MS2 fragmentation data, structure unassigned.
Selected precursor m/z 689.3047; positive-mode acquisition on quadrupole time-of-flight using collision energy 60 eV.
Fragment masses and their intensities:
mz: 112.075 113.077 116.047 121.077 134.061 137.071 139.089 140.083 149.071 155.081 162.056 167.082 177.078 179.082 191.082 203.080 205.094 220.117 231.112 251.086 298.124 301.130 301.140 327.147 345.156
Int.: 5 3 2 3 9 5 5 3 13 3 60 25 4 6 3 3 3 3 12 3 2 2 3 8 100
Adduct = [2M+H]+
Formula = C17H20N4O4
Smiles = O=c1cc(C(=O)NC2COCC2Oc2cnn(C)c2)cc(C2CC2)[nH]1
